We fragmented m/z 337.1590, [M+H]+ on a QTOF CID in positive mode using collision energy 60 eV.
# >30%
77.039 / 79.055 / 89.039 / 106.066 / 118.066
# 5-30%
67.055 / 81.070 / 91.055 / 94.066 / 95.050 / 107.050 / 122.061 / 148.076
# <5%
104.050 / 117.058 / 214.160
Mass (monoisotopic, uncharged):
336.1508
Which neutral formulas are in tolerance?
C17H24N2O3S (+2.9 ppm), C18H17FN6 (+5.5 ppm), C18H25O4P (+8.0 ppm), C17H27ClF2S (+8.1 ppm), C14H26ClFN4S (-10.0 ppm); 50 CHNOPSFCl formulas within 10 ppm
Write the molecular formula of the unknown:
C17H24N2O3S
Molecular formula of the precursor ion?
C17H25N2O3S+
Major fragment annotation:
118.066 C8H8N+; 106.066 C7H8N+; 94.066 C6H8N+; 91.055 C7H7+; 89.039 C7H5+; 81.070 C6H9+; 79.055 C6H7+; 77.039 C6H5+
Structure, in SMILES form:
CC(=O)NCc1ccc(S(=O)(=O)N2CC3(CCCCC3)C2)cc1
Name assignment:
N-[(4-{2-azaspiro[3.5]nonane-2-sulfonyl}phenyl)methyl]acetamide
